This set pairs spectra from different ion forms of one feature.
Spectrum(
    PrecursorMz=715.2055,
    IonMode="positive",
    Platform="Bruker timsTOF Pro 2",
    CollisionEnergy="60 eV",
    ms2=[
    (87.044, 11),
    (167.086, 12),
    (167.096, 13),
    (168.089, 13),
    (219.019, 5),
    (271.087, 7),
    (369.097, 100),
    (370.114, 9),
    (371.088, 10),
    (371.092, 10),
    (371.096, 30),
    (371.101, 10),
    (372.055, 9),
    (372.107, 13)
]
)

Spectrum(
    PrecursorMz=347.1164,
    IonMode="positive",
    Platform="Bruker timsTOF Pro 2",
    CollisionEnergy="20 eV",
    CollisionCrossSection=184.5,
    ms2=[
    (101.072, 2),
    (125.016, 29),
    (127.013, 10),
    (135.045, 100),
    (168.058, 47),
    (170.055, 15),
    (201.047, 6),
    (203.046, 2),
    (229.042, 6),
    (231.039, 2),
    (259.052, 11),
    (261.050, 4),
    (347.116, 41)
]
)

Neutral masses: 346.1081 from 715.2055 as [2M+Na]+, 346.1091 from 347.1164 as [M+H]+.
formula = C18H19ClN2O3
fragments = from the [M+H]+ precursor, 168.058 C9H11ClN+, 135.045 C8H7O2+, 125.016 C7H6Cl+
smiles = CN(CC(=O)NCc1ccc2c(c1)OCO2)Cc1ccc(Cl)cc1
name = N-[(1,3-dioxaindan-5-yl)methyl]-2-{[(4-chlorophenyl)methyl](methyl)amino}acetamide
